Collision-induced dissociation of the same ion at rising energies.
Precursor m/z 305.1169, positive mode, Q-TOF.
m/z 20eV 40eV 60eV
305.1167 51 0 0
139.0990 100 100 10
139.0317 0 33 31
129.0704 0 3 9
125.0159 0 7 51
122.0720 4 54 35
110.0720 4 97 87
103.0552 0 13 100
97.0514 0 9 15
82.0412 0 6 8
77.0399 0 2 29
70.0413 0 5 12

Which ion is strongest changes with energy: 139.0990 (C6H11N4+) at the low end, 103.0552 (C8H7+) at the high end.
Which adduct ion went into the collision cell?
[M+H]+
Give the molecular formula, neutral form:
C15H17ClN4O
Canonical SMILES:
O=C(CCc1cccc(Cl)c1)NCc1nncn1C1CC1
